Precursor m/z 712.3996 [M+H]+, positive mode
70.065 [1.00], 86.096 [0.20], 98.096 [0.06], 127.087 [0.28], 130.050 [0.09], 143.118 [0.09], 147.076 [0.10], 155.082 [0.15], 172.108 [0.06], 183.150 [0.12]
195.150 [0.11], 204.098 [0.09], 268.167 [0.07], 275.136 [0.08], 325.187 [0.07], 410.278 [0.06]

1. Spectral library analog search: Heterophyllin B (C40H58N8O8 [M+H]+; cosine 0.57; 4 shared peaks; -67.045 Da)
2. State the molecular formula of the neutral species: C31H53N9O10
3. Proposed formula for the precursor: C31H54N9O10+
4. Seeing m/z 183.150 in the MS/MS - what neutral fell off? C21H35N7O9
5. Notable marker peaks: 86.096 = leucine/isoleucine immonium, 70.065 = pyrrolinium (proline/pyrrolidine immonium)
6. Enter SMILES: C(C)(C)CC(NC(=O)C1CCCN1C(=O)CN)C(=O)NCC(=O)NC(C(=O)NC(C)C(=O)NCC(=O)NC(CCC(N)=O)C(=O)O)C(C)CC
7. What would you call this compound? Gplgiagq
8. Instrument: Orbitrap ID-X
9. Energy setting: NCE 20/30/60 merged
